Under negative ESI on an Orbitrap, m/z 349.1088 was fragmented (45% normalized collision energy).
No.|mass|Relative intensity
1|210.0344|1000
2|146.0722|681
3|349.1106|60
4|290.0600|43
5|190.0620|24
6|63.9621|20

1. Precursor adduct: [M-H]-
2. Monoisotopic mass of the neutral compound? 350.1161
3. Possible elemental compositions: C14H18N6O3S (-0.1 ppm), C9H25Cl2N6O2P (+2.0 ppm), C13H19F5O5 (+2.3 ppm), C9H21F3N6OS2 (-2.7 ppm); 49 CHNOPSFCl formulas within 5 ppm
4. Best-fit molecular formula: C14H18N6O3S
5. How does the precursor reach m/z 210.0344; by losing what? C6H9N3O
6. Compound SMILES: COCCn1cc(NS(=O)(=O)c2cnc3c(c2)c(C)nn3C)cn1
